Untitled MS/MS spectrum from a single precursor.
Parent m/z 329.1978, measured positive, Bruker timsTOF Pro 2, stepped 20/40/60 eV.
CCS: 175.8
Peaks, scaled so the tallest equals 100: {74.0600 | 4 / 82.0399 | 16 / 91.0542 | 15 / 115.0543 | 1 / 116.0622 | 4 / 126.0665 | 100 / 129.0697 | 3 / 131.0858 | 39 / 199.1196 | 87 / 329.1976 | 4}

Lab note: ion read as [M+H]+, so M = 329.1978 - 1.0073 = 328.1905 Da.
Tolerance 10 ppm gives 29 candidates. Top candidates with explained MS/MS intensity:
C11H24N10S -0.3 ppm, 61%
C15H25FN4O3 -1.7 ppm, 98%
C18H24N4O2 +1.8 ppm, 100%
C11H21FN10O +6.5 ppm, 68%
C15H28N4O2S -8.5 ppm, 98%
Selected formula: C18H24N4O2 (error +1.8 ppm, RDBE 9).
Formulas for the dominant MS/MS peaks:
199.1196 C8H15N4O2+, loss of C10H10
131.0858 C10H11+, loss of C8H14N4O2
126.0665 C5H8N3O+, loss of C13H17NO
91.0542 C7H7+, loss of C11H18N4O2; benzyl/tropylium
82.0399 C3H4N3+, loss of C15H21NO2
Correct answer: C(CO)N(Cc1nnc2n1CCOC2)C1CCCc2ccccc21 with formula C18H24N4O2
